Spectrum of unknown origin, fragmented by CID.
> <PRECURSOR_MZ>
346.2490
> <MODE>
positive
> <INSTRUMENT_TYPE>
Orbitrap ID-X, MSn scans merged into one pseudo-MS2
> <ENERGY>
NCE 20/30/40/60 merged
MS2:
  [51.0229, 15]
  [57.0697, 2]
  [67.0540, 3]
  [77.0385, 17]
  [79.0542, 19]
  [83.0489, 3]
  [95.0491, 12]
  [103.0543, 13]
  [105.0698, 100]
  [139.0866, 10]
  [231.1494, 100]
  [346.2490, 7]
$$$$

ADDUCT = [M+H]+
FORMULA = C20H31N3O2
GROUPS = tertiary amine, urea, benzene ring, pyrrolidine
SMILES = CN(C(=O)NCC1CCN(CCc2ccccc2)C1)C1CCOCC1
